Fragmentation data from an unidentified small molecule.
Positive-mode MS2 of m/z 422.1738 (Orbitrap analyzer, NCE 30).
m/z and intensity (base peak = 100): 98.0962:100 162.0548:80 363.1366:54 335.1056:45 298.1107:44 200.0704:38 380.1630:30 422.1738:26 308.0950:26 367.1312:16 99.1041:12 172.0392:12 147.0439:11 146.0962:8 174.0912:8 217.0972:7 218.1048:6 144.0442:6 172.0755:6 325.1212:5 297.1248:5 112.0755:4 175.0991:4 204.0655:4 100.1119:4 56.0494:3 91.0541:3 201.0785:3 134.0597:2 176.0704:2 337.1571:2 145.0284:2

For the [M+H]+ case the neutral comes to 422.1738 - 1.0073 = 421.1665 Da.
Mass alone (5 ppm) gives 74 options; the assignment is C20H27N3O5S, error -1.5 ppm, RDBE 9.
The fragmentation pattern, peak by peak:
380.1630 C18H26N3O4S+, loss of ketene (C2H2O)
363.1366 C18H23N2O4S+, loss of C2H5NO
335.1056 C16H19N2O4S+, loss of C4H9NO
200.0704 C12H10NO2+, loss of C8H18N2O3S
98.0962 C6H12N+, loss of C14H16N2O5S
Explained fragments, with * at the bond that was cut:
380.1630 *Nc1onc(CC)c1-c1ccc(OC)c(S(=O)(=O)N2CCC(C)CC2)c1
363.1366 *c1onc(CC)c1-c1ccc(OC)c(S(=O)(=O)N2CCC(C)CC2)c1
335.1056 *c1noc(*)c1-c1ccc(OC)c(S(=O)(=O)N2CCC(C)CC2)c1
200.0704 *c1cc(-c2c(CC)noc2*)ccc1OC
Pretty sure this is N-(3-ETHYL-4-{4-METHOXY-3-[(4-METHYLPIPERIDIN-1-YL)SULFONYL]PHENYL}-1,2-OXAZOL-5-YL)ACETAMIDE, C20H27N3O5S, SMILES CCc1noc(NC(C)=O)c1-c1ccc(OC)c(S(=O)(=O)N2CCC(C)CC2)c1.
